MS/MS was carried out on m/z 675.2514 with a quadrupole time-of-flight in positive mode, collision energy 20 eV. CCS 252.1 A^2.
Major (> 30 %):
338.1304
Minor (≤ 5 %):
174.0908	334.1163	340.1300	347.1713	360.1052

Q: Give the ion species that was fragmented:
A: [2M+H]+
Q: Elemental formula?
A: C19H16FN3O2
Q: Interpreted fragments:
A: 338.1304 C19H17FN3O2+
Q: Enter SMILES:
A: N#Cc1ccc(F)c(C(=O)NC2CCC(=O)NC2c2ccccc2)c1
